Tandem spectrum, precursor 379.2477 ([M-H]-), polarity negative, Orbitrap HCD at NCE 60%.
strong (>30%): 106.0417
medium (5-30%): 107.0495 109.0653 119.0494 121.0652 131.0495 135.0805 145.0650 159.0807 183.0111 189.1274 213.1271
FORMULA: C22H36O5
FRAGMENTS: 189.1274 C13H17O-; 131.0495 C9H7O-; 121.0652 C8H9O-; 109.0653 C7H9O-; 106.0417 C7H6O-
SMILES: CCCCC(C)CC(O)C=CC1C(O)CC(=O)C1CCCCC=CC(=O)O
NAME: Limaprost
